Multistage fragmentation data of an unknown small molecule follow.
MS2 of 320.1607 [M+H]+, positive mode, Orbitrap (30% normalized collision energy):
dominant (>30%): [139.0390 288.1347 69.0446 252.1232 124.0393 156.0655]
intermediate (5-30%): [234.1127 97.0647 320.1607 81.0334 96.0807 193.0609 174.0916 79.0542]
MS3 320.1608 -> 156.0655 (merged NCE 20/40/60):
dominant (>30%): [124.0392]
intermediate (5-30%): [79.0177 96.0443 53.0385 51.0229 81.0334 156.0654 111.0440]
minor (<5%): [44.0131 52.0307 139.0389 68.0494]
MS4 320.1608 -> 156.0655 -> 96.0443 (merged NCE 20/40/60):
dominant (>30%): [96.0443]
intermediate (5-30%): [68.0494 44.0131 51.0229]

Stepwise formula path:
C16H22N3O4+ -(C9H12N2O)-> C7H10NO3+ -(C2H4O2)-> C5H6NO+
Question: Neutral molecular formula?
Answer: C16H21N3O4
Question: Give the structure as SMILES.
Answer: COCc1ccc(C(=O)NC2CC(Cn3ccnc3)CC2O)o1
